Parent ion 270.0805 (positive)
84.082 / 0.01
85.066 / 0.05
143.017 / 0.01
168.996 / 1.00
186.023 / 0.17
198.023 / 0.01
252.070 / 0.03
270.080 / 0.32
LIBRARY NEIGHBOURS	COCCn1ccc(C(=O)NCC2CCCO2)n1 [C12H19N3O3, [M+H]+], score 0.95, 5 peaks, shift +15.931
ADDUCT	[M+H]+
FORMULA	C12H15NO4S
FRAGMENTS	186.023 C7H8NO3S+, 168.996 C7H5O3S+, 85.066 C5H9O+
GROUPS	ester; amide; methoxy; thiophene
SMILES	COC(=O)c1ccc(C(=O)NCC2CCCO2)s1
INSTRUMENT	Bruker timsTOF Pro 2
COLLISION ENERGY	20 eV
